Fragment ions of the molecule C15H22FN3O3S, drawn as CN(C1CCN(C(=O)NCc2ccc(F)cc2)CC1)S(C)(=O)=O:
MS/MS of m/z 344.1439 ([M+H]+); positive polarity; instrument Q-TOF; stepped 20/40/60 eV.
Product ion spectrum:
large [30-100%]: [84.0810 [C5H10N+]	109.0455 [C7H6F+]	219.0803 [C8H15N2O3S+]	235.1244 [C13H16FN2O+]]
medium [5-30%]: [83.0294	125.0714 [C6H9N2O+]	191.0491	193.1010	344.1444 [C15H23FN3O3S+]]
small [0-5%]: [82.0653 [C5H8N+]	110.0607	113.0716 [C5H9N2O+]]
CCS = 172.8
